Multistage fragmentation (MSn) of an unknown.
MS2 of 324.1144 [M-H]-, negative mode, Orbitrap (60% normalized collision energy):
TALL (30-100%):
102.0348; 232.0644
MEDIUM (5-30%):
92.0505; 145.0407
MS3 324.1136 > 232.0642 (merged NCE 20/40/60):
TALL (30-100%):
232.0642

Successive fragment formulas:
C21H14N3O- -(C6H6N)-> C15H8N2O-
- What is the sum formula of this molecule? C21H15N3O
- Deduced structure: N#Cc1ccc(C=Nc2ccccc2C(=O)Nc2ccccc2)cc1
